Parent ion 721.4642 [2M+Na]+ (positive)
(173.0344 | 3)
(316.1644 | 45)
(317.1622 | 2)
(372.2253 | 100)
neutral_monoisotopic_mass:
349.2365
Based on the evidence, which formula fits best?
C19H31N3O3
Annotate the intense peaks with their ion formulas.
372.2253 C19H31N3NaO3+, 316.1644 C15H23N3NaO3+, 173.0344 C9H5N2O2+
How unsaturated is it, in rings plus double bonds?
6
Report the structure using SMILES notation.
COCC1CCCN(C(=O)NCc2cccc(OC(C)(C)C)n2)CC1
Instrument:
Bruker timsTOF Pro 2
Which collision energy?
20/40/60 eV combined
Collision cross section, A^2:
264.9
